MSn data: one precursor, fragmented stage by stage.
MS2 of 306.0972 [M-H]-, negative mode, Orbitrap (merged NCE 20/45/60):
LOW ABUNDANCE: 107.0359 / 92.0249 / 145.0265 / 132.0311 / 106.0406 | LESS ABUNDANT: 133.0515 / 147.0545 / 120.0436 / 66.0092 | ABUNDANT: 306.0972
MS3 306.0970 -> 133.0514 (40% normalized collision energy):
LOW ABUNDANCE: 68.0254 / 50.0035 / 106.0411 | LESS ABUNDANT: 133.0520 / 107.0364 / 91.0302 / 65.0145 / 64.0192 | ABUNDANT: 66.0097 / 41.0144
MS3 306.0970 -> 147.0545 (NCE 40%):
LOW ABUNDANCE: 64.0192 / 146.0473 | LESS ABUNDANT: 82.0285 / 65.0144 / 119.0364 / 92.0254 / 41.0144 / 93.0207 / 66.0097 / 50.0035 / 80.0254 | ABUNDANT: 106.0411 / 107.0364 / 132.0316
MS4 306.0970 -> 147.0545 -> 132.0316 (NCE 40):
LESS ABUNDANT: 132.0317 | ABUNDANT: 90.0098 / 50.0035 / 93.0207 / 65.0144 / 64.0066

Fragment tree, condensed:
C14H11F3N5- -(C8H6F3N)-> C6H5N4-
C14H11F3N5- -(C8H6F3)-> C6H5N5- -(CH3)-> C5H2N5-
1. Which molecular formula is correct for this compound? C14H12F3N5
2. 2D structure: Cc1cc(NCc2ccc(C(F)(F)F)cc2)n2ncnc2n1
